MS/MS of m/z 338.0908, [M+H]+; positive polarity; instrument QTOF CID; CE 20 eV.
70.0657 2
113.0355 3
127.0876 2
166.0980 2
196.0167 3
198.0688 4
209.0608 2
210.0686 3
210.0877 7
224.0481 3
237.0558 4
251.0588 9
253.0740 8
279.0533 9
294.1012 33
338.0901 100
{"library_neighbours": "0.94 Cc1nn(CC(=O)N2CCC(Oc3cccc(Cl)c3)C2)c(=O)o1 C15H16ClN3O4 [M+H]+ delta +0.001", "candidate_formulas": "C15H16ClN3O4 (+1.7 ppm), C11H20ClF3NO3P (+4.1 ppm), C8H18F2N3O7P (-4.5 ppm), C9H21Cl2N3O6 (+8.3 ppm), C10H14ClF2N7O2 (-9.0 ppm); 84 CHNOPSFCl formulas within 10 ppm", "formula": "C15H16ClN3O4", "smiles": "Cc1nn(CC(=O)N2CCC(Oc3ccc(Cl)cc3)C2)c(=O)o1"}
